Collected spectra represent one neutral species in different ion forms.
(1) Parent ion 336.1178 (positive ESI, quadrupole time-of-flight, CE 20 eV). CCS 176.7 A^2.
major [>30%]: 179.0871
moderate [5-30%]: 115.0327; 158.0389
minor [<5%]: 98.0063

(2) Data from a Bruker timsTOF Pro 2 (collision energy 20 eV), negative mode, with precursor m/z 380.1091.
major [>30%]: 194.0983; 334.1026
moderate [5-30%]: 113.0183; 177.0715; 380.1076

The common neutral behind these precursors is 335.1105 from 336.1178 as [M+H]+, 335.1109 from 380.1091 as [M+HCOO]-.
Formula: C16H18FN3O2S
Fragments: from the [M+HCOO]- precursor, 334.1026 C16H17FN3O2S-, 194.0983 C11H13FNO-, 113.0183 C4H5N2S-
Smiles: n1cscc1CNC(=O)NC1CC(C)(C)Oc2cc(F)ccc21
